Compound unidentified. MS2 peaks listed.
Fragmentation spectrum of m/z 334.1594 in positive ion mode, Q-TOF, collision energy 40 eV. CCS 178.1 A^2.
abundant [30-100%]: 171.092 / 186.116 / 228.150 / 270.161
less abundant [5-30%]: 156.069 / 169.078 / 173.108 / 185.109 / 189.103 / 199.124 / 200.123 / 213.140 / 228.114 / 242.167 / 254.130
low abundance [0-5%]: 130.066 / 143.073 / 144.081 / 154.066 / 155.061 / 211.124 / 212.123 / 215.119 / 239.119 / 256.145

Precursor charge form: [M+H]+. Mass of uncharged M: 333.1511. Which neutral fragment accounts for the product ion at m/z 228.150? C3H6O2S. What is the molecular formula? C17H23N3O2S. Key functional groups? amide, aniline nitrogen, benzene ring, pyridine. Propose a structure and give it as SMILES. CC(CS(C)=O)N(C)C(=O)c1cc(N(C)C)c2ccccc2n1.
